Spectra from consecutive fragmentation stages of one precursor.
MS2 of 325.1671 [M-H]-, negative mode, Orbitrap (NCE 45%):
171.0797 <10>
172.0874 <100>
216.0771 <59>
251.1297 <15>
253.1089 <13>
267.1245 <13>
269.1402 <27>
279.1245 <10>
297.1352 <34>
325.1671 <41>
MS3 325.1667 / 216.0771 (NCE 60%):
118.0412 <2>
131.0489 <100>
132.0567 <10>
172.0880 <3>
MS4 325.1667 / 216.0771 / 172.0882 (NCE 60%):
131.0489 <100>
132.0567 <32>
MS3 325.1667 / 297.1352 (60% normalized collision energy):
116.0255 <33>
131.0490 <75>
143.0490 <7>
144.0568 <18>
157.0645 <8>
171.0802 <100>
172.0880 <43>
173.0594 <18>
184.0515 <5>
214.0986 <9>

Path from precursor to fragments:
C18H21N4O2-, minus C7H11N gives C11H10N3O2-, minus CO2 gives C10H10N3-
C18H21N4O2-, minus C2H4 gives C16H17N4O2-
formula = C18H22N4O2
smiles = O=C(c1ccnc2nc(CC3CC3)[nH]c12)N1CCOCC12CCC2
